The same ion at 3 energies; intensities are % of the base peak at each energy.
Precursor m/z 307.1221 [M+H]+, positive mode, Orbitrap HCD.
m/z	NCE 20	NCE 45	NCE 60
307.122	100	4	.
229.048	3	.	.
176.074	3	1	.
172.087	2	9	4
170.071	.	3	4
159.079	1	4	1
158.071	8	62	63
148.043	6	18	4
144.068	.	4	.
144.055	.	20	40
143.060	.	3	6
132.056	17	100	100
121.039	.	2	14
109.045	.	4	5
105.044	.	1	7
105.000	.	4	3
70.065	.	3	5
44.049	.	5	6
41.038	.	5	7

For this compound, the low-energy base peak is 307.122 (C14H19N4O2S+) and the high-energy base peak is 132.056 (C7H6N3+).
formula: C14H18N4O2S
name: N-{[1-(6-cyanopyridin-2-yl)azetidin-3-yl]methyl}-N-methylcyclopropanesulfonamide
smiles: CN(CC1CN(c2cccc(C#N)n2)C1)S(=O)(=O)C1CC1
